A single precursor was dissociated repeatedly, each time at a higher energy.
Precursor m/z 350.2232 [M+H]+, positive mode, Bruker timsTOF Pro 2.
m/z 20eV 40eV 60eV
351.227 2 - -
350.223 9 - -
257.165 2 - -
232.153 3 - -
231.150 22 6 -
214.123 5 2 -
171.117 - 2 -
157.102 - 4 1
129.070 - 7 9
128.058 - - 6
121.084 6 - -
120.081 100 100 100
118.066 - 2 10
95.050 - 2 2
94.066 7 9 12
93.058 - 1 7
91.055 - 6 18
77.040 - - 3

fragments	231.150 C14H19N2O+; 120.081 C8H10N+; 118.066 C8H8N+; 94.066 C6H8N+; 91.055 C7H7+
formula	C22H27N3O
name	8-phenyl-N-[1-(pyridin-4-yl)propan-2-yl]-6-azaspiro[3.4]octane-6-carboxamide
smiles	CC(Cc1ccncc1)NC(=O)N1CC(c2ccccc2)C2(CCC2)C1
